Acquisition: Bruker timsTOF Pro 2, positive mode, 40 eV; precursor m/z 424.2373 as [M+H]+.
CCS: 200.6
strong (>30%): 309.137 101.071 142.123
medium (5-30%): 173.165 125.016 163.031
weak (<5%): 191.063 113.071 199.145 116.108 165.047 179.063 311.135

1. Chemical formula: C22H34ClN3O3
2. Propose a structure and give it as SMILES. CC1CN(CCN(C)C(=O)NCC2(c3ccc(Cl)cc3)CCOCC2)CC(C)O1
